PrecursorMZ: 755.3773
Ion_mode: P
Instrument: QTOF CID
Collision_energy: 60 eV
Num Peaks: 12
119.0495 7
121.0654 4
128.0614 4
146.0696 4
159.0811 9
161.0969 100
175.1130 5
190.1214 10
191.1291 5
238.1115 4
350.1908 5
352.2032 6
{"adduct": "[2M+H]+", "formula": "C21H23N5O2", "smiles": "COc1cccc(C2CC(N(C)C(=O)Cn3nnc(-c4ccccc4)n3)C2)c1"}
